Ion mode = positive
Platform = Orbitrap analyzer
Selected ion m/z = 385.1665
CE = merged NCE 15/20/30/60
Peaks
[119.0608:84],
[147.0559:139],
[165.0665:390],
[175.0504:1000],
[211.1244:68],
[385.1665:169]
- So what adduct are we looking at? [M+H]+
- Empirical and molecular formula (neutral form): C20H21FN4O3
- What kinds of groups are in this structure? amide; methoxy; aniline nitrogen; benzene ring; piperazine; imidazole; aryl fluoride
- Give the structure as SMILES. COc1cc(F)ccc1N1CCN(C(=O)c2ccc3[nH]c(=O)n(C)c3c2)CC1
